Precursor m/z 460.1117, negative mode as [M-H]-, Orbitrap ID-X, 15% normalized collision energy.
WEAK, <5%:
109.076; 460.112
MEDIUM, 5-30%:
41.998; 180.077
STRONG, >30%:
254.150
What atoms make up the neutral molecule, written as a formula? C19H25ClFN3O5S
Anyone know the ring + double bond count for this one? 8
Which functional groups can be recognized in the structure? sulfone; carbamate; benzene ring; aryl fluoride; aryl chloride
Proposed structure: CCC(C)C(NC(=O)OC(C)(C)C)c1nnc(S(=O)(=O)Cc2c(F)cccc2Cl)o1
